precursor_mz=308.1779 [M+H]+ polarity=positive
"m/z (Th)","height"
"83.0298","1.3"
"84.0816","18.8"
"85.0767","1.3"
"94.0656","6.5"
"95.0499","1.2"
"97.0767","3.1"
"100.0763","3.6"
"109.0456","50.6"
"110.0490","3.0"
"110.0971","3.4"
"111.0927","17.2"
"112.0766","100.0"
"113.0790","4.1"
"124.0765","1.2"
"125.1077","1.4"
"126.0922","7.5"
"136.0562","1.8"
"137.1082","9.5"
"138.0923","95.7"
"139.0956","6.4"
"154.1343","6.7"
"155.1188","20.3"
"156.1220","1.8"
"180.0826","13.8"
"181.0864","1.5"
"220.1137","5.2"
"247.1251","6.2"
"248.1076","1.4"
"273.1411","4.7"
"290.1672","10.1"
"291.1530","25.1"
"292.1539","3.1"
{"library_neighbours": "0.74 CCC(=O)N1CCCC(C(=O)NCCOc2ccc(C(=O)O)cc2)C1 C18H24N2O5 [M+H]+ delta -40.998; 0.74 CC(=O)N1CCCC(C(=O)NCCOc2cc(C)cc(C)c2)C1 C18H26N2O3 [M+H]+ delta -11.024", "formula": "C16H22FN3O2", "fragments": "291.1530 C16H20FN2O2+, 290.1672 C16H21FN3O+, 180.0826 C10H11FNO+, 155.1188 C8H15N2O+, 112.0766 C6H10NO+, 111.0927 C6H11N2+, 109.0456 C7H6F+, 84.0816 C5H10N+", "smiles": "NCCNC(=O)C1CCCN(C(=O)Cc2cccc(F)c2)C1", "name": "N-(2-aminoethyl)-1-[2-(3-fluorophenyl)acetyl]piperidine-3-carboxamide", "instrument": "Bruker timsTOF Pro 2", "collision_energy": "40 eV", "ccs": "164.6"}
